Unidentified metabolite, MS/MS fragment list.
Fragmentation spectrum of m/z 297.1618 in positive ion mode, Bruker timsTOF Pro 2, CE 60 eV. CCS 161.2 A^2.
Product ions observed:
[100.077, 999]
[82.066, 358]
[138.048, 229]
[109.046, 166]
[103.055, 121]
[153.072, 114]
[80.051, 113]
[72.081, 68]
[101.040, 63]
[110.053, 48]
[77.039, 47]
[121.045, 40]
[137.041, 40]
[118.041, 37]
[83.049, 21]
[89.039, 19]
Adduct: [M+H]+
Formula: C15H21FN2O3
Smiles: COc1ccc(CCNC(=O)C2NCCOC2C)cc1F
Name: (2R,3S)-N-[2-(3-fluoro-4-methoxyphenyl)ethyl]-2-methylmorpholine-3-carboxamide
